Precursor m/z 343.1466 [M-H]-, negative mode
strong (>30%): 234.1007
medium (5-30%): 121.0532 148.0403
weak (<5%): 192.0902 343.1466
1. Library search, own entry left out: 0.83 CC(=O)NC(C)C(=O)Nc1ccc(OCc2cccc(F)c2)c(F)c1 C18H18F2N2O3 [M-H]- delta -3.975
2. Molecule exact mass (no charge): 344.1536
3. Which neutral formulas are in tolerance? C19H21FN2O3 (+0.7 ppm), C21H25ClO2 (-1.3 ppm), C15H20N8S (+2.1 ppm), C15H30Cl2O4 (+5.1 ppm), C17H21ClN6 (+6.5 ppm); 62 CHNOPSFCl formulas within 10 ppm
4. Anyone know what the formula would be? C19H21FN2O3
5. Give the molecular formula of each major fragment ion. 234.1007 C12H14N2O3-, 148.0403 C8H6NO2-, 121.0532 C7H7NO-
6. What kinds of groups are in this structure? amide; benzene ring; aryl fluoride
7. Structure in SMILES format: CC(=O)NC(C)C(=O)Nc1ccc(OCc2cccc(F)c2)cc1C
8. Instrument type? Bruker timsTOF Pro 2
9. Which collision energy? 20 eV
10. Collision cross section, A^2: 194.2
